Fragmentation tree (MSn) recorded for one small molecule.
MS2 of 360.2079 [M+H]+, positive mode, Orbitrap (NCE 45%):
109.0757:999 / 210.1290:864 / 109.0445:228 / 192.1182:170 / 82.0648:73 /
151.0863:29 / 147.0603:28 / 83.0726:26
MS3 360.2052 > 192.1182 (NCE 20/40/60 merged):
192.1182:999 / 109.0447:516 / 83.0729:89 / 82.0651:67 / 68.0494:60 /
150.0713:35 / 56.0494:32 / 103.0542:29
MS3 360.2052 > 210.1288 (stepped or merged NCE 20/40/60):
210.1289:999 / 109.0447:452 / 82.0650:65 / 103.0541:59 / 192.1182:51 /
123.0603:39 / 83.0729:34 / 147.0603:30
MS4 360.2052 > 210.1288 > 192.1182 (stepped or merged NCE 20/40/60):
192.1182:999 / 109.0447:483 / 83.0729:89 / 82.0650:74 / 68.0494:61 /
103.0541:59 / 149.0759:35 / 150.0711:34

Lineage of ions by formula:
C20H27FN3O2+ -(C8H12N2O2)-> C12H15FN+
C20H27FN3O2+ -(C8H10N2O)-> C12H17FNO+ -(H2O)-> C12H15FN+
What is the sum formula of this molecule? C20H26FN3O2. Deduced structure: Cc1n[nH]c(C)c1CCC(=O)N1CCC(CO)(Cc2ccc(F)cc2)C1.
